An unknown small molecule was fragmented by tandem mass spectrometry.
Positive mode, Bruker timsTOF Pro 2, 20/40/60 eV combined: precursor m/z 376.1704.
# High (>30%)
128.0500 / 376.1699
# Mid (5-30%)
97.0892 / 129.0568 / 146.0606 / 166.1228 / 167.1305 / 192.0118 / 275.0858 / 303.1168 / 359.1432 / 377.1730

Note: [M+H]+ assumed; M = 376.1704 - 1.0073 = 375.1631 Da.
79 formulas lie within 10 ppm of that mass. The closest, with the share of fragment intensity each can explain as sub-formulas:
C27H21NO +2.2 ppm, 76%
C19H22F5NO +2.6 ppm, 76%
C17H19F2N7O +3.2 ppm, 76%
C10H27FN7O3PS +3.6 ppm, 66%
C19H25N3O3S +3.9 ppm, 81%
m/z 192.0118 fits C19H25N3O3S (as C9H6NO2S+) and rules out C27H21NO.
Final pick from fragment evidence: C19H25N3O3S, at +3.9 ppm, RDBE 9.
Explaining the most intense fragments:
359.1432 C19H23N2O3S+, loss of ammonia (H3N)
303.1168 C16H19N2O2S+, loss of C3H7NO
275.0858 C14H15N2O2S+, loss of C5H11NO
192.0118 C9H6NO2S+, loss of C10H20N2O
167.1305 C10H17NO+, loss of C9H9N2O2S
166.1228 C10H16NO+, loss of C9H10N2O2S
128.0500 C9H6N+, loss of C10H20N2O3S
97.0892 C6H11N+, loss of C13H15N2O3S
Observed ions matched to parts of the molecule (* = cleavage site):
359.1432 *C1CCOC(C2CCCCN2S(=O)(=O)c2cccc3cnccc23)C1
303.1168 *CC(*)C1CCCCN1S(=O)(=O)c1cccc2cnccc12
275.0858 *C1CCCCN1S(=O)(=O)c1cccc2cnccc12
192.0118 *S(=O)(=O)c1cccc2cnccc12
Identified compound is 2-[1-(isoquinoline-5-sulfonyl)piperidin-2-yl]oxan-4-amine; C19H25N3O3S; NC1CCOC(C2CCCCN2S(=O)(=O)c2cccc3cnccc23)C1
